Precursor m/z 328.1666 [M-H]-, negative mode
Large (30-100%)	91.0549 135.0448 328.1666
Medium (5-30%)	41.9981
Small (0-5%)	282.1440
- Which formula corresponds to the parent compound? C18H23N3O3
- What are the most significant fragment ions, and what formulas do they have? 135.0448 C8H7O2-, 91.0549 C7H7-, 41.9981 CNO-
- Signature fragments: 41.9981 = cyanate
- Canonical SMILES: CCC(NC(=O)Cc1cccc(C(=O)O)c1)c1c(C)nn(C)c1C
- Which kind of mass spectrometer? Orbitrap ID-X, MSn scans merged into one pseudo-MS2
- Collision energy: stepped or merged NCE 20/30/40/60
